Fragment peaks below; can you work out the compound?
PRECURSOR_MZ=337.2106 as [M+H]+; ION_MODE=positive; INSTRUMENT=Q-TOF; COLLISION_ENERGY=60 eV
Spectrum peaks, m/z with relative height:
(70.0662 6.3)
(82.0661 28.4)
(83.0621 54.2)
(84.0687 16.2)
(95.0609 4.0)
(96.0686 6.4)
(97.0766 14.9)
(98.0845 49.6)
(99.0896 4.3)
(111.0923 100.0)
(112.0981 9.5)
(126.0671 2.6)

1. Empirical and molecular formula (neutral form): C14H24N8O2
2. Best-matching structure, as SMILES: CN(C)c1noc(CN2CCN(Cc3nc(N(C)C)no3)CC2)n1
